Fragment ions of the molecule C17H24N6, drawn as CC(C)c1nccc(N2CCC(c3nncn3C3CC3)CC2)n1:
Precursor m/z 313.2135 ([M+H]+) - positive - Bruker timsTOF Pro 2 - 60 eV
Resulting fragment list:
large [30-100%] | 108.0580, 121.0764, 122.0715, 134.0721, 135.0925, 136.0880, 148.0875, 150.1030, 162.1035, 164.1187, 176.1188, 231.1612
